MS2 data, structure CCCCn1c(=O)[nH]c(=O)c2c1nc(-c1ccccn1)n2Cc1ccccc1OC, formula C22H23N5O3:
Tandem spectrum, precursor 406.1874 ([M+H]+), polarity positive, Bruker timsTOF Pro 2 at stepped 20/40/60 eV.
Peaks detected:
mz = [121.0652,93.0702,91.0545];
intensity = [100,7,70];
